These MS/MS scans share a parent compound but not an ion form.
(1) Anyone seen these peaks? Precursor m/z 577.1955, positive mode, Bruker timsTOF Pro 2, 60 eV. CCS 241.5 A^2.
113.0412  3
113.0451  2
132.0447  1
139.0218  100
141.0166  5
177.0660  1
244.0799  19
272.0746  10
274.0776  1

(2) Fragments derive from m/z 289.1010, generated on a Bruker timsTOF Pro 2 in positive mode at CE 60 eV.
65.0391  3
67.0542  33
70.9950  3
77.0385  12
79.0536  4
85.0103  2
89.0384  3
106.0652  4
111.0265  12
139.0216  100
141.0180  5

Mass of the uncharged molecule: 288.0941 from 577.1955 as [2M+H]+; 288.0937 from 289.1010 as [M+H]+.
Question: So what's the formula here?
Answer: C15H16N2O2S
Question: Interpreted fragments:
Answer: from the [M+H]+ precursor, 139.0216 C7H7OS+, 111.0265 C6H7S+, 106.0652 C7H8N+, 79.0536 C6H7+, 77.0385 C6H5+
Question: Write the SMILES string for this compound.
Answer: Cc1cc(C(=O)Nc2ccc(CC(N)=O)cc2)sc1C
